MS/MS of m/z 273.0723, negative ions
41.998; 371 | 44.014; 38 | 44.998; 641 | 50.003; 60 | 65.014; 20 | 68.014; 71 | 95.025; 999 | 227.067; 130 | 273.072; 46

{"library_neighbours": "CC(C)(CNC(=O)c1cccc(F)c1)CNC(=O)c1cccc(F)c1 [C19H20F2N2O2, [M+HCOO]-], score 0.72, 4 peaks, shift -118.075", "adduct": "[M+HCOO]-", "neutral_mass": "228.0746", "candidate_formulas": "C9H12N2O5 (-2.3 ppm), C8H18FO2PS (-3.6 ppm), C10H13FN2OS (+3.7 ppm); 8 CHNOPSFCl formulas within 5 ppm", "formula": "C9H12N2O5", "smiles": "n1cccn(C2OC(CO)C(O)C2O)c1=O", "name": "Zebularine", "instrument": "Orbitrap ID-X, MSn scans merged into one pseudo-MS2", "collision_energy": "merged NCE 15/20/40/60"}
